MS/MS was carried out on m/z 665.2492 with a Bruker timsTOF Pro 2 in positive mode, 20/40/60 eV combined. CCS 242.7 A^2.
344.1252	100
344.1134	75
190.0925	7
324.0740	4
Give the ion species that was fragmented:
[2M+Na]+
What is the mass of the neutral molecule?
321.1289
Neutral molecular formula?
C16H17F2N3O2
Which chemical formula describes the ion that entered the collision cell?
C32H34F4N6NaO4+
